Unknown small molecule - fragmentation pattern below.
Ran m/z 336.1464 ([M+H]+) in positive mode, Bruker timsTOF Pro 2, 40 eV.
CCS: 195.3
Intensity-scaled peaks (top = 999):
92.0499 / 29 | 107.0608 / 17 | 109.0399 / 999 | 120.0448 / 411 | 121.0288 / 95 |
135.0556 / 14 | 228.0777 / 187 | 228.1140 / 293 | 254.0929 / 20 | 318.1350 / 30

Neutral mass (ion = [M+H]+): 336.1464 - 1.0073 = 335.1391 Da.
49 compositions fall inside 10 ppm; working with C18H17N5O2 (+2.7 ppm; RDBE 13).
Sub-formulas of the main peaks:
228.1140 C13H14N3O+, loss of C5H4N2O
228.0777 C12H10N3O2+, loss of C6H8N2
120.0448 C7H6NO+, loss of C11H12N4O
109.0399 C5H5N2O+, loss of C13H13N3O
Annotation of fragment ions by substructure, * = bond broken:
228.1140 *Nc1ccc(C(=O)NCc2ccncc2)cc1
228.0777 *C(=O)c1ccc(NC(=O)c2cc(C)n[nH]2)cc1
109.0399 *C(=O)c1cc(C)n[nH]1
Formula C18H17N5O2 - structure Cc1cc(C(=O)Nc2ccc(C(=O)NCc3ccncc3)cc2)[nH]n1.
